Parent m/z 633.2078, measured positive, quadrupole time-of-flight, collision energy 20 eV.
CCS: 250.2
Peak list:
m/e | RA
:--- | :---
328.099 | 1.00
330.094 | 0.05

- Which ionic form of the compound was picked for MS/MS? [2M+Na]+
- What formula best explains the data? C16H19NO3S
